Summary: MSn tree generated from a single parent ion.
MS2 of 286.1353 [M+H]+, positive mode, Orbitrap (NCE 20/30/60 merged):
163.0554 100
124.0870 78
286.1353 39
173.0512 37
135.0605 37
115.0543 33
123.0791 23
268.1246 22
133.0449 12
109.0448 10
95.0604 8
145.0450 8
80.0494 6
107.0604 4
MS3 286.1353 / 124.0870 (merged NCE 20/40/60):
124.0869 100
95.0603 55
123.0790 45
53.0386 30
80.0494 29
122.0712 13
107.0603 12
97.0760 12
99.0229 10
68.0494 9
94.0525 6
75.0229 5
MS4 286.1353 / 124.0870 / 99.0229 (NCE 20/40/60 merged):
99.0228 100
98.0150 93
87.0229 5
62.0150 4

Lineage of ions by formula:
C16H17FN3O+, minus C10H7FO gives C6H10N3+
1. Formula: C16H16FN3O
2. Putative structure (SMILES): c1(C2CC2C(=O)NCc2cc(C)ncn2)ccc(F)cc1
